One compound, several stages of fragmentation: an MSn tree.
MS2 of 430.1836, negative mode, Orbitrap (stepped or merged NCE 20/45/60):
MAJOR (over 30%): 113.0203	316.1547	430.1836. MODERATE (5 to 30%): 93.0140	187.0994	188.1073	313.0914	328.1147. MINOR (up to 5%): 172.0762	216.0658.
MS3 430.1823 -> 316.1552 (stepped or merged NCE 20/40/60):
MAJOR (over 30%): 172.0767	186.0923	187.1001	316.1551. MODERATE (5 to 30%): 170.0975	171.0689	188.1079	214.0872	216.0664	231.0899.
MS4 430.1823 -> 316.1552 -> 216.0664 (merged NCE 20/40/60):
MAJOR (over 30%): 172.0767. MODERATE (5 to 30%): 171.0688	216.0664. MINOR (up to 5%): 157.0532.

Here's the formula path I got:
C24H26F2NO4- -(C6H4F2)-> C18H22NO4- -(C6H12O)-> C12H10NO3-
1. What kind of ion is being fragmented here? [M-H]-
2. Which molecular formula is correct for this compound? C24H27F2NO4
3. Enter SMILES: c1cc(F)c(F)cc1C1C(C(=O)OCC2CCCO2)=C(C)NC2=C1C(=O)CC(C)(C)C2
